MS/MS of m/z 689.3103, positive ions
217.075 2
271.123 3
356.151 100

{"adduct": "[2M+Na]+", "formula": "C16H20FN5O2", "instrument": "Bruker timsTOF Pro 2", "collision_energy": "stepped 20/40/60 eV", "ccs": "247.6"}
